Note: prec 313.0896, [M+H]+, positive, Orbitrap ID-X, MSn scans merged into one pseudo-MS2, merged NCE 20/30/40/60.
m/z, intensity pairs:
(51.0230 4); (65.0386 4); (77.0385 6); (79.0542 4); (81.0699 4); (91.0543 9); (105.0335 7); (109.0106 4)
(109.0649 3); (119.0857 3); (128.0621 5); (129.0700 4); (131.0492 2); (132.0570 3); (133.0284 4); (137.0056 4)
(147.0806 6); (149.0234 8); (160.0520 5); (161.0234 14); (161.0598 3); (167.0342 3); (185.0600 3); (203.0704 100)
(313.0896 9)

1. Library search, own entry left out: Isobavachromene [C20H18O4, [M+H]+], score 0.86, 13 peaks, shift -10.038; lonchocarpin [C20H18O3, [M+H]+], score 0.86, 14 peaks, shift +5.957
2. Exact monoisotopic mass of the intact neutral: 312.0820
3. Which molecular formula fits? C18H16O3S
4. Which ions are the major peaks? 203.0704 C12H11O3+, 161.0234 C9H5O3+, 91.0543 C7H7+
5. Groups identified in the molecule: ketone, phenol, benzene ring, thiophene
6. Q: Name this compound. SYP-5
7. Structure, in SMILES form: O1c2ccc(C(=O)C=Cc3cccs3)c(O)c2C=CC1(C)C
